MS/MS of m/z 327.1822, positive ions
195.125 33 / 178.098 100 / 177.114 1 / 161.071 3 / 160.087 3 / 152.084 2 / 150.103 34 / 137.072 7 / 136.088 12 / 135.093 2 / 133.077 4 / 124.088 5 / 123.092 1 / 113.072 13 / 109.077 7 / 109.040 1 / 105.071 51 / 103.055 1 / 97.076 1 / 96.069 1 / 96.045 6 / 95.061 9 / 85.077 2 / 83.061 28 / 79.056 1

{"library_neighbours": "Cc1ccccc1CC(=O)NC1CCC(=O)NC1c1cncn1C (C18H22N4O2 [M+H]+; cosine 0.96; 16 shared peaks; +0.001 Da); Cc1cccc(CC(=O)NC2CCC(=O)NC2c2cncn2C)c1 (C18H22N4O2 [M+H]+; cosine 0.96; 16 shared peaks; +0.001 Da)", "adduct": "[M+H]+", "formula": "C18H22N4O2", "smiles": "C1CC(=O)NC(c2cncn2C)C1NC(=O)Cc1ccc(C)cc1", "name": "N-[(2R,3R)-2-(1-methyl-1H-imidazol-5-yl)-6-oxopiperidin-3-yl]-2-(4-methylphenyl)acetamide", "instrument": "Bruker timsTOF Pro 2", "collision_energy": "40 eV", "ccs": "176.2"}
